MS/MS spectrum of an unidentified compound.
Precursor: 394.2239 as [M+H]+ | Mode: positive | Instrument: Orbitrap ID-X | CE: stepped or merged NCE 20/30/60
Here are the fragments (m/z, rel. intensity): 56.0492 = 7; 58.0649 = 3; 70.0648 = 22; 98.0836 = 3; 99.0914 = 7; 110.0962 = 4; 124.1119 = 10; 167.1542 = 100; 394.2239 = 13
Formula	C22H27N5O2
Smiles	Cc1onc(-c2ccccc2)c1-c1nnc(CN2CCN(C3CCCC3)CC2)o1
